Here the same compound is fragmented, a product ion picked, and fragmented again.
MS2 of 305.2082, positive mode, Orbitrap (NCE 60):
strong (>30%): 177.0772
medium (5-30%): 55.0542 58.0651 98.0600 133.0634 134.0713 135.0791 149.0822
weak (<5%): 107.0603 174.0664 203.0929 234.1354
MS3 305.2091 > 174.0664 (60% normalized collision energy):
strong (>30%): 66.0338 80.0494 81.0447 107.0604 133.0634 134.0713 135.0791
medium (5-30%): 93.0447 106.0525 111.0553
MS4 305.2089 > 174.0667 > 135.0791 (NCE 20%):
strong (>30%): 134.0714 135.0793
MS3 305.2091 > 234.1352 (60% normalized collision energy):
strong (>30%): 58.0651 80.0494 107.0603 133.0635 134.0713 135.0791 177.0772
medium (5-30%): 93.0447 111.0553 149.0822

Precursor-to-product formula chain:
C15H25N6O+ -(C6H17N3)-> C9H8N3O+
C15H25N6O+ -(C4H9N)-> C11H16N5O+
1. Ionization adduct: [M+H]+
2. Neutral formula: C15H24N6O
3. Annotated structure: CN1CCN(c2nccc(CNC(=O)N3CCCC3)n2)CC1
